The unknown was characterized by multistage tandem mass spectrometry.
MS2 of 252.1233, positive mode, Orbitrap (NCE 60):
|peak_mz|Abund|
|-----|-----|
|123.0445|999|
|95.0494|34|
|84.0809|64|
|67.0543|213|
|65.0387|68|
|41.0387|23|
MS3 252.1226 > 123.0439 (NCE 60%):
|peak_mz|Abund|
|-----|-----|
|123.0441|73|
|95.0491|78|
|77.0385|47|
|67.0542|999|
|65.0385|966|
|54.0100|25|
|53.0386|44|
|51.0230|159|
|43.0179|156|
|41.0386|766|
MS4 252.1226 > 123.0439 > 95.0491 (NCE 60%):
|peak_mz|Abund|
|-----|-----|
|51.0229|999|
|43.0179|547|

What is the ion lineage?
C13H18NO4+ -(C6H11NO2)-> C7H7O2+ -(CO)-> C6H7O+
Q: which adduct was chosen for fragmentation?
[M+H]+
Proposed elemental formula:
C13H17NO4
Please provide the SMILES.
Cc1cc(C)c(C(=O)N2CCCCC2C(=O)O)o1
